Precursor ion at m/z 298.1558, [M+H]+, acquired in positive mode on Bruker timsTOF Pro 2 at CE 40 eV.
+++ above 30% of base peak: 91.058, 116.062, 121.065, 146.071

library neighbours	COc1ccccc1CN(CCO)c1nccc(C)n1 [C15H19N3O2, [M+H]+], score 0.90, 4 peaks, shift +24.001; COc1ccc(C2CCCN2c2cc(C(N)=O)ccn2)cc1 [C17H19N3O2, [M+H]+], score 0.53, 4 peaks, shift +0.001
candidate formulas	C12H22F3N3S (-0.4 ppm), C17H19N3O2 (+2.7 ppm), C12H25FNO4P (-6.7 ppm); 21 CHNOPSFCl formulas within 10 ppm
formula	C17H19N3O2
precursor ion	C17H20N3O2+
fragments	146.071 C8H8N3+; 121.065 C8H9O+; 116.062 C9H8+
name	N-[1-cyclopropyl-2-(3-methoxyphenyl)ethyl]pyrazine-2-carboxamide
smiles	COc1cccc(CC(NC(=O)c2cnccn2)C2CC2)c1
